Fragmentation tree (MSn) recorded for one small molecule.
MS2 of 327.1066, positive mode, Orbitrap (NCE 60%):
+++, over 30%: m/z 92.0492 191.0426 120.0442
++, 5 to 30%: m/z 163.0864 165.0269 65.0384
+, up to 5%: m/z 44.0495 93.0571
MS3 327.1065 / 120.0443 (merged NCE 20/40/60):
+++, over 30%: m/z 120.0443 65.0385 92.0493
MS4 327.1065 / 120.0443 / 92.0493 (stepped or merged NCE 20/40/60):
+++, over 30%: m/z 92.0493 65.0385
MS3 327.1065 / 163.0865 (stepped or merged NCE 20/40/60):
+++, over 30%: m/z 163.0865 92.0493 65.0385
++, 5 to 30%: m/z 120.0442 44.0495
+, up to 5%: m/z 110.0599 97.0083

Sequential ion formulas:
C14H14F3N4O2+, minus C7H8F3N3O gives C7H6NO+, minus CO gives C6H6N+
C14H14F3N4O2+, minus C5H3F3N2O gives C9H11N2O+
Adduct: [M+H]+
What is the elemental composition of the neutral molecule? C14H13F3N4O2
Suggested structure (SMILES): c1(CC(=O)NCCn2nc(C(F)(F)F)ccc2=O)cccnc1
